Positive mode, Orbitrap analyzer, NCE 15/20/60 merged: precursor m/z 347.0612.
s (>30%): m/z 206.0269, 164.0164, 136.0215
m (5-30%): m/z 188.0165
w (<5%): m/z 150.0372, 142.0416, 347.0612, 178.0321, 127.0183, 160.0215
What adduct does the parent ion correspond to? [M+H]+. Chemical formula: C17H15ClN2O2S. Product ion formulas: 206.0269 C10H8NO2S+, 164.0164 C8H6NOS+, 136.0215 C7H6NS+. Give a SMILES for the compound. C(C(=O)N(C)c1ccc(Cl)cc1)C1Sc2ccccc2NC1=O.
